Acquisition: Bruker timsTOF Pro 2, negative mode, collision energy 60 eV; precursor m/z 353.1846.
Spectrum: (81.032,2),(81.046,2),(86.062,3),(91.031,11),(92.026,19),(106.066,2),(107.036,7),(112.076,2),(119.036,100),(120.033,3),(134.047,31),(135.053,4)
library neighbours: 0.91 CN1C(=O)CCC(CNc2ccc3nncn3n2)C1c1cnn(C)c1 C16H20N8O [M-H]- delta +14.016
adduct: [M-H]-
candidate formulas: C17H22N8O (+0.6 ppm), C17H30F3O2P (-4.7 ppm), C16H34O4S2 (+5.7 ppm); 43 CHNOPSFCl formulas within 10 ppm
formula: C17H22N8O
smiles: N1(CC)C(=O)CCC(CNc2ccc3nncn3n2)C1c1cnn(C)c1
